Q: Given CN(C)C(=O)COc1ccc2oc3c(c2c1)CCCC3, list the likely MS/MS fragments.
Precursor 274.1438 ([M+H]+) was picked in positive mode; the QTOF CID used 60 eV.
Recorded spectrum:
91.055: 0.16 | 103.055: 0.13 C8H7+ | 104.062: 0.13 C8H8+ | 115.055: 0.43 C9H7+ | 127.055: 0.08 C10H7+
128.063: 0.25 C10H8+ | 131.050: 0.47 C9H7O+ | 143.050: 0.18 C10H7O+ | 145.066: 0.12 C10H9O+ | 160.053: 1.00 C10H8O2+
173.060: 0.10 C11H9O2+ | 187.076: 0.19 C12H11O2+
